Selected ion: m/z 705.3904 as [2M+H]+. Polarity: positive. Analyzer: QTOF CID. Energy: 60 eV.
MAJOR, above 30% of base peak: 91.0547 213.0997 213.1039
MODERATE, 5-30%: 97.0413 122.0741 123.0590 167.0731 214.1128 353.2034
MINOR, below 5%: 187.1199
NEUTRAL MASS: 352.1899
FORMULA: C20H24N4O2
FRAGMENTS: 167.0731 C12H9N+, 97.0413 C4H5N2O+, 91.0547 C7H7+
GROUPS: amide, lactam, benzene ring, piperidine, pyrazole
SMILES: CCc1c(C(=O)N2CCCC3C(=O)NCC32)cnn1Cc1ccccc1
